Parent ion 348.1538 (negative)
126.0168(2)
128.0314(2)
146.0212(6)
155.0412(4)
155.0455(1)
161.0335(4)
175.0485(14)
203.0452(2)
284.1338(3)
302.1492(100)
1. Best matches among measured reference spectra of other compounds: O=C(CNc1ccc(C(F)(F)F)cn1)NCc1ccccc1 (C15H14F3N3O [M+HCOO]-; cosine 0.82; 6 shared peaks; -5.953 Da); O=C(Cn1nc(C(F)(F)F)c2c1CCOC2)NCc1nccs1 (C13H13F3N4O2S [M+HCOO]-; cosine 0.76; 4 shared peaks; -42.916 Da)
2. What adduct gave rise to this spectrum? [M+HCOO]-
3. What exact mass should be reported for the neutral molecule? 303.1558
4. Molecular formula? C14H20F3N3O
5. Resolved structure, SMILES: OC(CNc1cccc(C(F)(F)F)n1)CN1CCCCC1
6. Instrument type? Bruker timsTOF Pro 2
7. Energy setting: 20/40/60 eV combined
8. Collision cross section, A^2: 180.8
